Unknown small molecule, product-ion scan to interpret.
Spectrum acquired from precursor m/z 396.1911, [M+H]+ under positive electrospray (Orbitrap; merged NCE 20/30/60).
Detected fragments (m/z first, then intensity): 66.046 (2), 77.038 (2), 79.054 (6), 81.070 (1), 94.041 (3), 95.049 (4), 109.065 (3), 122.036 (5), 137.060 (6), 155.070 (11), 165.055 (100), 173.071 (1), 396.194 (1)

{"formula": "C22H25N3O4", "name": "vesnarinone", "smiles": "COc1ccc(C(=O)N2CCN(c3ccc4c(c3)CCC(=O)N4)CC2)cc1OC"}
